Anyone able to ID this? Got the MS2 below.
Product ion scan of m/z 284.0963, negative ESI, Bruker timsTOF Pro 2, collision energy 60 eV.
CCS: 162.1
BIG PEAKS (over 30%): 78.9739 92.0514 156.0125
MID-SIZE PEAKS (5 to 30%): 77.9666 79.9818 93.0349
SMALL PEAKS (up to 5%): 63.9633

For [M-H]- the neutral molecule weighs 284.0963 + 1.0073 = 285.1036.
Accurate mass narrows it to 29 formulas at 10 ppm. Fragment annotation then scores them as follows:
C13H19NO4S +0.3 ppm, 100%
C12H17FN3O2P -2.3 ppm, 99%
C11H18F3NO2S +8.9 ppm, 100%
C12H22Cl2FNO -9.4 ppm, 96%
C9H15N7O2S +9.8 ppm, 100%
C13H19NO4S or C9H15N7O2S? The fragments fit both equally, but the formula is C13H19NO4S (+0.3 ppm, RDBE 5).
Fragments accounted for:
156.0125 C6H6NO2S-, loss of C7H12O2
93.0349 C6H5O-, loss of C7H13NO3S
79.9818 H2NO2S-, loss of C13H16O2
78.9739 HNO2S-, loss of C13H17O2
77.9666 NO2S-, loss of C13H18O2
These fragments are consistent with 3-benzenesulfonamido-4,4-dimethylpentanoic acid, C13H19NO4S (CC(C)(C)C(CC(=O)O)NS(=O)(=O)c1ccccc1).
Some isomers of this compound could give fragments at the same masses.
